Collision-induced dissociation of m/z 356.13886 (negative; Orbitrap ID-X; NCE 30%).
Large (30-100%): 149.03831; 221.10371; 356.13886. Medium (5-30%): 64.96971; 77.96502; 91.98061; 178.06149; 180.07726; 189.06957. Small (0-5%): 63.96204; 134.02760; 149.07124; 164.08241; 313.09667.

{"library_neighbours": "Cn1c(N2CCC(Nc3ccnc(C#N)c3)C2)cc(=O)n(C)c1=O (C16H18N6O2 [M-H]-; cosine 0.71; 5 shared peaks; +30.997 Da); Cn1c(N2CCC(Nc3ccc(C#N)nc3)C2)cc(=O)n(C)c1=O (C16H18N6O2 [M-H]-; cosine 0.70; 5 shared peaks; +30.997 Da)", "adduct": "[M-H]-", "formula": "C14H23N5O4S", "groups": "sulfonamide, pyrrolidine, pyrimidine", "smiles": "N1(c2cc(=O)n(C)c(=O)n2C)CCC(NS(=O)(=O)N2CCCC2)C1"}
